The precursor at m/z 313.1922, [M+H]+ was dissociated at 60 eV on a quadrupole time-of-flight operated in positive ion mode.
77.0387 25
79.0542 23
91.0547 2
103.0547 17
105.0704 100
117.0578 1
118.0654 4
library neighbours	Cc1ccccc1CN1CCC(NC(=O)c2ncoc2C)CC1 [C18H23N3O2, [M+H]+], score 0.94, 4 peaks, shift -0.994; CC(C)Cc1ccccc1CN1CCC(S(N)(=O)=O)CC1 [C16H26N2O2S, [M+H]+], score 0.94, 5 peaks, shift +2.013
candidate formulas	C19H24N2O2 (+3.7 ppm), C16H28ClF3 (+5.6 ppm), C15H30ClFO3 (-5.9 ppm), C12H21FN8O (+8.6 ppm); 25 CHNOPSFCl formulas within 10 ppm
formula	C19H24N2O2
precursor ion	C19H25N2O2+
fragments	118.0654 C8H8N+, 105.0704 C8H9+, 103.0547 C8H7+, 79.0542 C6H7+, 77.0387 C6H5+
diagnostic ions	77.0387 = phenyl
groups	methoxy; urea; benzene ring
smiles	c1(COC)ccccc1CNC(=O)N(C)Cc1ccccc1C
